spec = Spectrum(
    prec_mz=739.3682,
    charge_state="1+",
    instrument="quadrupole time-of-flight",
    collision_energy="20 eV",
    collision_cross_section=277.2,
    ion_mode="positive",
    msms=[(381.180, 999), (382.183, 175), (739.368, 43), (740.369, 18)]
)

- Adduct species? [2M+Na]+
- Write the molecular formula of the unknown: C20H26N2O4
